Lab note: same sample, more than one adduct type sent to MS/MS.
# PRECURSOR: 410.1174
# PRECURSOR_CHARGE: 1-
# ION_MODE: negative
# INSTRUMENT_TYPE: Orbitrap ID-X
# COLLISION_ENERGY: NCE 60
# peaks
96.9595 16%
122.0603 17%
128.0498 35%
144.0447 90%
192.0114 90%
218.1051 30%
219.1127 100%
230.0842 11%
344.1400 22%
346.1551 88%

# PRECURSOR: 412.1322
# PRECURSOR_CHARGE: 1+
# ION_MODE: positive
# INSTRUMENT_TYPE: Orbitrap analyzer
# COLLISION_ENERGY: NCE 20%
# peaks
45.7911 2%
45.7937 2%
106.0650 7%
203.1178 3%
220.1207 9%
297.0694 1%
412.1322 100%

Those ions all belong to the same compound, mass 411.1247 from 410.1174 as [M-H]-, 411.1249 from 412.1322 as [M+H]+.
1. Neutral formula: C21H21N3O4S
2. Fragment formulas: from the [M-H]- precursor, 219.1127 C12H15N2O2-; 218.1051 C12H14N2O2-; 192.0114 C9H6NO2S-; 96.9595 HO4S-
3. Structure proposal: O=C(Cc1ccc(NS(=O)(=O)c2cccc3cccnc23)cc1)N1CCOCC1
